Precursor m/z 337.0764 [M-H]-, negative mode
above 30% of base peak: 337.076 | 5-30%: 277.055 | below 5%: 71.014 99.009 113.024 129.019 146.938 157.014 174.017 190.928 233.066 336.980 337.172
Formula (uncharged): C12H18O11. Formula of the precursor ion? C12H17O11-. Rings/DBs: 4. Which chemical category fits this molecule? Fatty acyl glycosides. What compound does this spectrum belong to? ascorbyl glucoside. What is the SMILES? O=C1OC(C(O)CO)C(O)=C1OC1OC(CO)C(O)C(O)C1O. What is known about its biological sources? Lycium barbarum. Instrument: Orbitrap ID-X. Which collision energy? 20% (normalized).
